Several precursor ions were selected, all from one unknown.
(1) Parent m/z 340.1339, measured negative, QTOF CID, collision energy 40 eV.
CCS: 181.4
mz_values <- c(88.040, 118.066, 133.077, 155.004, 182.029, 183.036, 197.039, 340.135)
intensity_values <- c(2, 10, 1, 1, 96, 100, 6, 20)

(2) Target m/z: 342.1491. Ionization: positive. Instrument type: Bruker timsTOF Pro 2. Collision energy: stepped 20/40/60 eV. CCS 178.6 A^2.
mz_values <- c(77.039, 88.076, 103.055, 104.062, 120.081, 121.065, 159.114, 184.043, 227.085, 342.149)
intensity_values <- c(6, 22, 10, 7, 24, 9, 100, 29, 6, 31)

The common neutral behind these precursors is 341.1412 from 340.1339 as [M-H]-, 341.1418 from 342.1491 as [M+H]+.
What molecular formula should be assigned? C15H23N3O4S. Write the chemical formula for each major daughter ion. from the [M-H]- precursor, 197.039 C8H9N2O2S-, 183.036 C8H9NO2S-, 182.029 C8H8NO2S-. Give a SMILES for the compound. CC(c1ccc(S(N)(=O)=O)cc1)N(C)CC(=O)N1CCOCC1.
